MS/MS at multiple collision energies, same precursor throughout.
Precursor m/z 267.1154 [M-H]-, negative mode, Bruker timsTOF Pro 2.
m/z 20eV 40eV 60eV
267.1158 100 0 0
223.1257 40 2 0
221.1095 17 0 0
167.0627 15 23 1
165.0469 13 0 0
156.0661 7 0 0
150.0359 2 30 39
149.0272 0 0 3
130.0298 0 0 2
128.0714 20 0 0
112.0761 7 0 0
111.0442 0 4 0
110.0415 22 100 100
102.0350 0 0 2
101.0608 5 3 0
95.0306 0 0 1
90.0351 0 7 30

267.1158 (C13H16FN2O3-) dominates at low energy and 110.0415 (C6H5FN-) at high energy.
{"fragments": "223.1257 C12H16FN2O-; 221.1095 C12H14FN2O-; 167.0627 C8H8FN2O-; 165.0469 C8H6FN2O-; 150.0359 C8H5FNO-; 128.0714 C6H10NO2-; 110.0415 C6H5FN-; 90.0351 C6H4N-", "formula": "C13H17FN2O3", "smiles": "CCCC(NCC(=O)Nc1cccc(F)c1)C(=O)O"}
